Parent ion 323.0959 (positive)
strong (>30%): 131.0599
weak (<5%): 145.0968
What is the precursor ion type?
[M+H]+
Calculate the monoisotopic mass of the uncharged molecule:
322.0888
Which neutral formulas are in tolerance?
C17H14N4OS (-0.6 ppm), C17H20ClO2P (-1.0 ppm), C13H17ClF2N2O3 (-3.0 ppm), C12H9F3N8 (-5.0 ppm); 34 CHNOPSFCl formulas within 5 ppm
What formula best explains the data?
C17H14N4OS
Looking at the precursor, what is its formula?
C17H15N4OS+
Substructure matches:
thioether; benzene ring; imidazole; pyrimidine
Enter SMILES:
n1(C)c(SCc2nc3ccccc3[nH]2)nc(=O)c2ccccc21
MS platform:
Orbitrap ID-X
Which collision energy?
NCE 30%
